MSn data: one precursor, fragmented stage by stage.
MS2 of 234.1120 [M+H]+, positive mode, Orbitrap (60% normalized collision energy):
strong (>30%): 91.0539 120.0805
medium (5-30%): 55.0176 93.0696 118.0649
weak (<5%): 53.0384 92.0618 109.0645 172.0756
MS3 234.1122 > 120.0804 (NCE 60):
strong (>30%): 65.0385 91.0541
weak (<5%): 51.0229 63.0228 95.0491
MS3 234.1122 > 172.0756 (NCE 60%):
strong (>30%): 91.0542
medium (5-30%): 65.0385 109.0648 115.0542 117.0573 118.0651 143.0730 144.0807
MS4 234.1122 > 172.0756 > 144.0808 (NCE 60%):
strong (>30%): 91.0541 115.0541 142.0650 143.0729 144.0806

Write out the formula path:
C13H16NO3+ -(C5H6O3)-> C8H10N+
C13H16NO3+ -(C2H6O2)-> C11H10NO+ -(CO)-> C10H10N+
formula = C13H15NO3
smiles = Cc1ccccc1N1CC(C(=O)O)CCC1=O
